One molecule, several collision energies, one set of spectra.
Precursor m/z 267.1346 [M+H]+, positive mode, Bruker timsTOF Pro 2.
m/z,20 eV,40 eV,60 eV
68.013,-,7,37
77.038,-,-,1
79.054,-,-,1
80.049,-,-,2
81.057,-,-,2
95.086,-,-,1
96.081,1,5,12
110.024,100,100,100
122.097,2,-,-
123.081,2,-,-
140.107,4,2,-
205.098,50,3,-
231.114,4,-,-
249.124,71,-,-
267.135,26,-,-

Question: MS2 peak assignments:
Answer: 249.124 C13H17N2O3+; 205.098 C11H13N2O2+; 110.024 C5H4NO2+; 96.081 C6H10N+; 68.013 C3H2NO+
Question: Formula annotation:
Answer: C13H18N2O4
Question: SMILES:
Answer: Cc1ocnc1C(=O)N1CCCC(CCC(=O)O)C1
